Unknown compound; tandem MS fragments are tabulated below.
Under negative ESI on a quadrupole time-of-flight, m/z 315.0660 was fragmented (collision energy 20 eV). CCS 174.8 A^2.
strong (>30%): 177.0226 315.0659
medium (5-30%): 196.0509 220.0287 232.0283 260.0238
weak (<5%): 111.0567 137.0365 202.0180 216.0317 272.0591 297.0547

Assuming [M-H]-, subtracting the adduct gives 315.0660 + 1.0073 = 316.0733 Da for the neutral.
Formula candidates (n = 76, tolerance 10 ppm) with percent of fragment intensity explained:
C15H13ClN4O2 +1.8 ppm, 99%
C10H18F2N2O3S2 +1.9 ppm, 100%
C14H13N4O3P +2.4 ppm, 100%
C13H9FN6O3 +4.0 ppm, 99%
C14H13N4O3P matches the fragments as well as C15H13ClN4O2; still, the formula is C15H13ClN4O2 (+1.8 ppm, RDBE 11).
Consistent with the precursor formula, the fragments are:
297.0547 C15H10ClN4O-, loss of water (H2O)
260.0238 C12H7ClN3O2-, loss of C3H5N
232.0283 C11H7ClN3O-, loss of C4H5NO
220.0287 C10H7ClN3O-, loss of C5H5NO
202.0180 C10H5ClN3-, loss of C5H7NO2
196.0509 C11H6N3O-, loss of C4H6ClNO
177.0226 C9H6ClN2-, loss of C6H6N2O2
Structural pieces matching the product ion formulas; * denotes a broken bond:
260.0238 *C(=O)CNC(=O)c1c[nH]nc1-c1cccc(Cl)c1
232.0283 *CNC(=O)c1c[nH]nc1-c1cccc(Cl)c1
220.0287 *NC(=O)c1c[nH]nc1-c1cccc(Cl)c1
196.0509 *CNC(=O)c1c[nH]nc1-c1cccc(*)c1
Annotated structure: 2-{[3-(3-chlorophenyl)-1H-pyrazol-4-yl]formamido}-N-(prop-2-yn-1-yl)acetamide (C15H13ClN4O2), C#CCNC(=O)CNC(=O)c1c[nH]nc1-c1cccc(Cl)c1
